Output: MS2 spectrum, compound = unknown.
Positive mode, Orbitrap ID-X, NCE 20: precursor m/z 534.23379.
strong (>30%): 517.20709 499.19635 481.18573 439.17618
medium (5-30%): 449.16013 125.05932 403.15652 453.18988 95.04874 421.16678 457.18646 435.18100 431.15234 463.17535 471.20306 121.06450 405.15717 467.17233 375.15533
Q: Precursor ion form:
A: [M+NH4]+
Q: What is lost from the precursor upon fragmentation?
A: H3N (ammonia from the adduct) to 517.20709
Q: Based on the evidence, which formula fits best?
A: C27H32O10
Q: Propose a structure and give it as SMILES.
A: COC(=O)C(O)C1C2(C)CC3(O)C(C(=O)C2O)C24OC25CC(=O)OC(c2ccoc2)C5(C)CCC4C13C
Q: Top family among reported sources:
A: Meliaceae
